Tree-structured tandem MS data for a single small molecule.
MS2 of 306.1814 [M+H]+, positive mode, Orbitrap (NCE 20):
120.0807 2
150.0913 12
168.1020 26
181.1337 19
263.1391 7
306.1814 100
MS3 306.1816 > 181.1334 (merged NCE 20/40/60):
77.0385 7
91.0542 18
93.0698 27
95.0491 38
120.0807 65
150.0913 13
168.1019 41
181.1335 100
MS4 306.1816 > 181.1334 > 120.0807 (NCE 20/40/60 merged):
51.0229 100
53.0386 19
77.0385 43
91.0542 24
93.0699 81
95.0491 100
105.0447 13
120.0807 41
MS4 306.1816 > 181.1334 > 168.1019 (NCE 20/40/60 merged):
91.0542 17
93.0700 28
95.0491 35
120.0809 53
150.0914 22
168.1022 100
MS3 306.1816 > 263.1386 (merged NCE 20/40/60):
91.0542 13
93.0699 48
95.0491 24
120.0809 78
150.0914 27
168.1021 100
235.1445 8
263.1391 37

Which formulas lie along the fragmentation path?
C16H24N3O3+ -(C6H7NO2)-> C10H17N2O+ -(C2H7NO)-> C8H10N+
C16H24N3O3+ -(C2H5N)-> C14H19N2O3+
Which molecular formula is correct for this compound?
C16H23N3O3
Structure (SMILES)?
COc1c(C)cnc(CN(C)C(=O)C2CC(=O)N(C)C2)c1C
